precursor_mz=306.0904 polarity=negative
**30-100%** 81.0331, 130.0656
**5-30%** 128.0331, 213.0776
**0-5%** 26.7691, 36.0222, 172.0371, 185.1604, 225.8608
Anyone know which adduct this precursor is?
[M-H]-
Neutral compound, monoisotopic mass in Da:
307.0975
Formula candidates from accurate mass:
C16H18ClNO3 (+0.5 ppm), C10H18F4NO3P (+5.3 ppm), C17H13N3O3 (+6.5 ppm); 48 CHNOPSFCl formulas within 10 ppm
State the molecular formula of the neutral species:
C16H18ClNO3
Can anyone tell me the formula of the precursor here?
C16H17ClNO3-
Functional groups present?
carboxylic acid, amide, benzene ring, aryl chloride
Report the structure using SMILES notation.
O=C(O)C1CCC(C(=O)NC2(c3cccc(Cl)c3)CC2)C1
Which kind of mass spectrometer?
Bruker timsTOF Pro 2
CE:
60 eV
Collision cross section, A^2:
186.9
